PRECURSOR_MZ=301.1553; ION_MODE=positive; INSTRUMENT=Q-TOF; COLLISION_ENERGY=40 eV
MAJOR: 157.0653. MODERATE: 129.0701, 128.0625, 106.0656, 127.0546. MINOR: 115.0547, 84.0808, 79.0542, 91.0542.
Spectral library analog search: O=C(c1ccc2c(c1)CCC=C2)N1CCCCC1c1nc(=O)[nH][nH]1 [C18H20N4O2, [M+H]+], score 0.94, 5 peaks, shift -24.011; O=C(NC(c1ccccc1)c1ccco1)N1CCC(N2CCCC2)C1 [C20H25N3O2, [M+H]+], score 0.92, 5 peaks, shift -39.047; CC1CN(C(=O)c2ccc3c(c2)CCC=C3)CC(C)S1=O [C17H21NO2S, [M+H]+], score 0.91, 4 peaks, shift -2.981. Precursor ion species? [M+H]+. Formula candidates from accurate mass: C17H20N2O3 (+2.1 ppm), C14H27ClF2S (-3.3 ppm), C12H21ClN6O (+5.0 ppm), C9H25ClN6OS (-6.3 ppm), C10H17FN8O2 (+7.2 ppm); 33 CHNOPSFCl formulas within 10 ppm. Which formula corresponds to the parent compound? C17H20N2O3. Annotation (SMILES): O=C(NCC1(O)CCC1)NC(c1ccccc1)c1ccco1. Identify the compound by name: 1-[(furan-2-yl)(phenyl)methyl]-3-[(1-hydroxycyclobutyl)methyl]urea.
